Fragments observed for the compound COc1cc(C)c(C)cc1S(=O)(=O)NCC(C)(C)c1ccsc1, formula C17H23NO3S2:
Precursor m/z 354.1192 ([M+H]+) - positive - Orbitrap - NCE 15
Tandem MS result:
[139.0577,100.0](C8H11S+) [199.0425,42.6](C9H11O3S+) [217.0530,24.3] [216.0690,15.4](C9H14NO3S+) [97.0107,4.4]
[228.0690,3.4](C10H14NO3S+) [354.1191,2.7](C17H24NO3S2+)
